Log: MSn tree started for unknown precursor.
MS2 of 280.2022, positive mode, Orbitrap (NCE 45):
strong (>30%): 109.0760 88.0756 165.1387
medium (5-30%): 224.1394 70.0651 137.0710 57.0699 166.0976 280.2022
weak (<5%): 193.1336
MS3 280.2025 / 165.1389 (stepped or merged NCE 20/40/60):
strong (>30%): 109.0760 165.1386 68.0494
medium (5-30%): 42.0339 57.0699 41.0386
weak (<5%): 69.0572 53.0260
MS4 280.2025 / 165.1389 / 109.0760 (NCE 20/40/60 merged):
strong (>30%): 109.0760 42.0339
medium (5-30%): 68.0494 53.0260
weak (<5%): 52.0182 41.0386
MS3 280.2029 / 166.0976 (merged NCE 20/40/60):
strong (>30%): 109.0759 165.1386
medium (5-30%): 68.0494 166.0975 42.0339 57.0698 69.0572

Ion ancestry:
C15H26N3O2+, minus C5H9NO2 gives C10H17N2+, minus C4H8 gives C6H9N2+
C15H26N3O2+, minus C7H14O gives C8H12N3O+
- Note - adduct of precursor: [M+H]+
- Formula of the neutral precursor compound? C15H25N3O2
- Suggested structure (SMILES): Cc1nn(CC(C)C)c(C)c1CC(=O)N1CC(C)(O)C1
